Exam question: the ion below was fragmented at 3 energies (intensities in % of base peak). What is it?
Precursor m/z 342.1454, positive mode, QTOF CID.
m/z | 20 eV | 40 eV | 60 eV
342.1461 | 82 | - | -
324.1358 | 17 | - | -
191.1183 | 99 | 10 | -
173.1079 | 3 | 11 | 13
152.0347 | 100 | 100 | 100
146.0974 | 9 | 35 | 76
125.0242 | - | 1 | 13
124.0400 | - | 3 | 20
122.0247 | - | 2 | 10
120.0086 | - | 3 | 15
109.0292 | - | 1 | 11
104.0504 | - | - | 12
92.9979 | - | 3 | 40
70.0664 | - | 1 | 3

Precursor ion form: [M+H]+. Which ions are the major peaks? 324.1358 C18H18N3O3+; 191.1183 C11H15N2O+; 173.1079 C11H13N2+; 152.0347 C7H6NO3+; 146.0974 C10H12N+; 124.0400 C6H6NO2+; 122.0247 C6H4NO2+; 120.0086 C6H2NO2+. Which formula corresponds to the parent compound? C18H19N3O4. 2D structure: COc1cc(=O)[nH]cc1C(=O)NC1CCCN(c2ccccc2)C1=O.
